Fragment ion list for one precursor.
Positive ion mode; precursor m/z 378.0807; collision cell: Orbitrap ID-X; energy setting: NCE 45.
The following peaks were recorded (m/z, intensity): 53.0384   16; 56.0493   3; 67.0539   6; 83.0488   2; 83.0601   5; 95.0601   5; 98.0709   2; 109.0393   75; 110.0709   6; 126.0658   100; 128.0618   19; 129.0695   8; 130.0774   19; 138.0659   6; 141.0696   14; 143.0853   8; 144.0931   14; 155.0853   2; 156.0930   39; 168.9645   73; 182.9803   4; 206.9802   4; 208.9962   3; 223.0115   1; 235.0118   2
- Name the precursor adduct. [M+H]+
- What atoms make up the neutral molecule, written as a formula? C17H20BrN3O2
- SMILES: Brc1cccc(C2(CNc3nnc(C4CC4)o3)CCOCC2)c1
